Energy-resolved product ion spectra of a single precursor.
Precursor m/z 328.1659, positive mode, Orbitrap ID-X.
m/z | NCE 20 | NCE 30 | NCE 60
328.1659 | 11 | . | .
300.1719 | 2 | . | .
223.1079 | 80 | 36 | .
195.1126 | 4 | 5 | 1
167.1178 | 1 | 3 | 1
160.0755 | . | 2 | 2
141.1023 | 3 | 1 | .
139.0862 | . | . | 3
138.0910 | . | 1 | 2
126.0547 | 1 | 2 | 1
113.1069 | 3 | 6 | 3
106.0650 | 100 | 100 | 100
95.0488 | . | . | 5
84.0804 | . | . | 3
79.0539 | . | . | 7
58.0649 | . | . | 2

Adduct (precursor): [M+H]+
Formula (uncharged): C18H21N3O3
Which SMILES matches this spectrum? O=C(C1CC(=O)N(c2ccccc2)C1)N1CCN(C2CC2)C(=O)C1
